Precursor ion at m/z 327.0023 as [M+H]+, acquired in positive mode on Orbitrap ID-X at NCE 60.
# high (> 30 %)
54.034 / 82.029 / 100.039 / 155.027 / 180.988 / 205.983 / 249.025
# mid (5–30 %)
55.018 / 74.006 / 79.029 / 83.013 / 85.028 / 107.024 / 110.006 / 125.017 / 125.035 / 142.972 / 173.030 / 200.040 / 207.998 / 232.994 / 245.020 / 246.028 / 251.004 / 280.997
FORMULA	C13H11ClN2O2S2
SMILES	CSc1ncc(CC(=O)O)c(Sc2ccc(Cl)cc2)n1
